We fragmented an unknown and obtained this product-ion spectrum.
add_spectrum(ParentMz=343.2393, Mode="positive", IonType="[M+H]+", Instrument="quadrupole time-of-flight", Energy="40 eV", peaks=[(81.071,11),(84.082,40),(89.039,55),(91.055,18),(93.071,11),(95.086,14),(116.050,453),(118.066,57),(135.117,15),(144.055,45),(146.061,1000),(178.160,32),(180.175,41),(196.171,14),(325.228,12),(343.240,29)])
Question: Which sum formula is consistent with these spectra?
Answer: C21H30N2O2
Question: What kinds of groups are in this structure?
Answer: alcohol; methoxy; tertiary amine; nitrile; benzene ring; piperidine
Question: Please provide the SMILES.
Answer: c1(C#N)ccc(CN2CCCCC2C2CC(C)CCC2O)c(OC)c1
